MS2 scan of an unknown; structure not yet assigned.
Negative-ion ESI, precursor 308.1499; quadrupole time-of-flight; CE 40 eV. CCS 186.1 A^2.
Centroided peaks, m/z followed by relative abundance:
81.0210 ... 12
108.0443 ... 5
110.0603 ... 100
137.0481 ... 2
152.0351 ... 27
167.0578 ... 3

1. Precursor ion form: [M-H]-
2. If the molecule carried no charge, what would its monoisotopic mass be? 309.1576
3. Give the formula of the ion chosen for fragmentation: C16H22NO5-
4. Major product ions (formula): 152.0351 C7H6NO3-; 110.0603 C6H8NO-; 108.0443 C6H6NO-
5. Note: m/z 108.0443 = C6H6NO-
6. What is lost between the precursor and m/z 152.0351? C9H16O2
7. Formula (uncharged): C16H23NO5
8. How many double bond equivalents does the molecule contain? 6
9. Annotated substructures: carboxylic acid; amide; furan
10. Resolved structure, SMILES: C1C(C)CCCC1OCC(=O)NCc1cc(C(=O)O)c(C)o1
